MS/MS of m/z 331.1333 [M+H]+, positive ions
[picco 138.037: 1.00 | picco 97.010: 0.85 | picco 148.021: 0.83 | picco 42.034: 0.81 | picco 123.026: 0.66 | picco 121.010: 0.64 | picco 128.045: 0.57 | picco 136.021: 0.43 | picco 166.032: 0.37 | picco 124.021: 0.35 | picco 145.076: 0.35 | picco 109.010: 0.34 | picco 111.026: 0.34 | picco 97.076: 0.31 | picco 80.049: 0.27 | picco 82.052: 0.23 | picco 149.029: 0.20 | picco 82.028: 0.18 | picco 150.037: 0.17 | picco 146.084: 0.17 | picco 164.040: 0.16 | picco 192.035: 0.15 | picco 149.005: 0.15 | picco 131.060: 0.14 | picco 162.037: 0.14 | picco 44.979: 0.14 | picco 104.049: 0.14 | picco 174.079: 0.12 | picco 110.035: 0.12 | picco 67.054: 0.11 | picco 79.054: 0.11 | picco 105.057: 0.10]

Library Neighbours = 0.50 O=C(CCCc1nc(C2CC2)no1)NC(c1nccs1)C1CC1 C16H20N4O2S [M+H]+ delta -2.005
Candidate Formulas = C15H18N6OS (-0.8 ppm), C9H17F3N6O4 (-1.0 ppm), C17H21F3OS (-1.5 ppm), C14H19F5O3 (+1.8 ppm), C11H21ClF2N4O3 (-3.0 ppm); 30 CHNOPSFCl formulas within 5 ppm
Formula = C15H18N6OS
Precursor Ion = C15H19N6OS+
Smiles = Cc1cc(C)n(C(CNC(=O)c2cn(C)nn2)c2cccs2)n1
Instrument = Orbitrap ID-X
Collision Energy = NCE 60
